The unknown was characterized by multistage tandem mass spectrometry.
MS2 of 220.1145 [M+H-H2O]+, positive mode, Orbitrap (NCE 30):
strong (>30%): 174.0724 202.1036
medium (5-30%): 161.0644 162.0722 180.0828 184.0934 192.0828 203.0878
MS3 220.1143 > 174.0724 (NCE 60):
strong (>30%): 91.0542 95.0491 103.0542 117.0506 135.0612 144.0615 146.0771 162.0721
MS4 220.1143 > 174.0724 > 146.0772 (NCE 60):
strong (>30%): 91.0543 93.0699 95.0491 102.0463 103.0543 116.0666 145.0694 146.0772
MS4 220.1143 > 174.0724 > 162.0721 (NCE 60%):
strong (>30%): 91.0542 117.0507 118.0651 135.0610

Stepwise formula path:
C11H15BNO3+ -(C2H6O)-> C9H9BNO2+ -(CO)-> C8H9BNO+
C11H15BNO3+ -(C2H6O)-> C9H9BNO2+ -(C)-> C8H9BNO2+
FORMULA	C11H16BNO4
CLASS	Benzenoids / Phenol ethers
SMILES	NCC1OB(O)c2c(OCCCO)cccc21
NAME	Epetraborole
